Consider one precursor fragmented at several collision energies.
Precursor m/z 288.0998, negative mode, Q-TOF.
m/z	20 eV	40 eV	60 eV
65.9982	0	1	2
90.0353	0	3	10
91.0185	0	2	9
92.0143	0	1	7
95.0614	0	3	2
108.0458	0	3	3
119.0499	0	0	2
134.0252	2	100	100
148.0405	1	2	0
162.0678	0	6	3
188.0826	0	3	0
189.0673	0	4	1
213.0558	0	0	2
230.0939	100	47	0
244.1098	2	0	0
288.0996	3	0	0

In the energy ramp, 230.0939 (C12H12N3O2-) starts as the base peak and 134.0252 (C7H4NO2-) ends as it.
ADDUCT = [M-H]-
FRAGMENTS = 230.0939 C12H12N3O2-; 134.0252 C7H4NO2-; 90.0353 C6H4N-
FORMULA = C14H15N3O4
SMILES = N(C(=O)c1cc(C)nn1C)c1cccc(OCC(=O)O)c1
